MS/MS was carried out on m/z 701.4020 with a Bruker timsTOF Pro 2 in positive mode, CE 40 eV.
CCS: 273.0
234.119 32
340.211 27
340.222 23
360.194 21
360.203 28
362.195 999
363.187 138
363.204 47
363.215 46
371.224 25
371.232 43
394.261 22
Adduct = [2M+Na]+
Formula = C19H25N5O
Precursor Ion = C38H50N10NaO2+
Groups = amide, tertiary amine, pyridine, piperazine
Name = N,N-dimethyl-2-{2-methyl-4-[(pyridin-3-yl)methyl]piperazine-1-carbonyl}pyridin-4-amine
Smiles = CC1CN(Cc2cccnc2)CCN1C(=O)c1cc(N(C)C)ccn1
